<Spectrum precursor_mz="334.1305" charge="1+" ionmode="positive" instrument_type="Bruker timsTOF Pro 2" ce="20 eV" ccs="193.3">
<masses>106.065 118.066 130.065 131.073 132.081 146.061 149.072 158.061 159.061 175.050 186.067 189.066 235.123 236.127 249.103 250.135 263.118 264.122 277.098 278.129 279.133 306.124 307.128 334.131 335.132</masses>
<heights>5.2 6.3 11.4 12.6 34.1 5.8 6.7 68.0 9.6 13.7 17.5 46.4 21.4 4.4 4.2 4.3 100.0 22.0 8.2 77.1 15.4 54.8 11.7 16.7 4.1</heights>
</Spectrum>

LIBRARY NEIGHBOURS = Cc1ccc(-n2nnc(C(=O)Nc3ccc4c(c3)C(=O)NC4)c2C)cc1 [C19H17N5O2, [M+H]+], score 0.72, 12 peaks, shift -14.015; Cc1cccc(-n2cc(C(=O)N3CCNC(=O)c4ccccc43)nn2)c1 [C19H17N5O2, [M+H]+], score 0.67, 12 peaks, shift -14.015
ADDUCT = [M+H]+
FORMULA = C18H15N5O2
GROUPS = amide; lactam; benzene ring
SMILES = Cc1cccc(-n2cc(C(=O)Nc3ccc4c(c3)C(=O)NC4)nn2)c1
